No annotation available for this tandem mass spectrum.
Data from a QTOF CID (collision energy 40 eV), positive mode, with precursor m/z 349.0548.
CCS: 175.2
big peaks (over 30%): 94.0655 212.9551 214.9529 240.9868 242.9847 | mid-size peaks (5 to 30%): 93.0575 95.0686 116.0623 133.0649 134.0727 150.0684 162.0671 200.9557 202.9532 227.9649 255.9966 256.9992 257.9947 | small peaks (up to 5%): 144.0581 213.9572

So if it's [M+H]+, the molecule itself is 349.0548 - 1.0073 = 348.0475 Da.
The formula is C16H17BrN2O2 (+0.5 ppm, RDBE 9).
Main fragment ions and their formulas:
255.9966 C10H11BrNO2+, loss of C6H7N
240.9868 C10H10BrO2+, loss of C6H8N2
212.9551 C8H6BrO2+, loss of C8H12N2
162.0671 C10H10O2+, loss of C6H8BrN2
150.0684 C9H10O2+, loss of C7H8BrN2
134.0727 C9H10O+, loss of C7H8BrN2O
133.0649 C9H9O+, loss of C7H9BrN2O
94.0655 C6H8N+, loss of C10H10BrNO2
93.0575 C6H7N+, loss of C10H11BrNO2
Best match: [(9-bromo-3,4-dihydro-2H-1,5-benzodioxepin-7-yl)methyl][(pyridin-3-yl)methyl]amine (C16H17BrN2O2), SMILES c12cc(CNCc3cccnc3)cc(Br)c1OCCCO2
